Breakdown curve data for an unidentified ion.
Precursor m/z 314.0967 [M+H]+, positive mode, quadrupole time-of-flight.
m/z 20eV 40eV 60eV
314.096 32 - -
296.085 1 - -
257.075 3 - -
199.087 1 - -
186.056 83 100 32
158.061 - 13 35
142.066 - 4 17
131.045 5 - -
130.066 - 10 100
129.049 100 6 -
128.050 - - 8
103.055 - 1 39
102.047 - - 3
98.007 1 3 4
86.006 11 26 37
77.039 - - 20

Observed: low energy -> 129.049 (C5H9N2S+) base peak; high energy -> 130.066 (C9H8N+) base peak.
{"formula": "C16H15N3O2S", "smiles": "Cc1cccc2c(O)c(C(=O)N(C)Cc3nccs3)cnc12", "name": "4-hydroxy-N,8-dimethyl-N-[(1,3-thiazol-2-yl)methyl]quinoline-3-carboxamide"}
